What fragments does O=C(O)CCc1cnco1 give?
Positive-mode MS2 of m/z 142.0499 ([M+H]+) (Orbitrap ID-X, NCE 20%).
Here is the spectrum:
142.049: 100 <C6H8NO3+>; 96.044: 25 <C5H6NO+>; 72.044: 12; 68.049: 5 <C4H6N+>; 86.060: 4; 97.028: 3
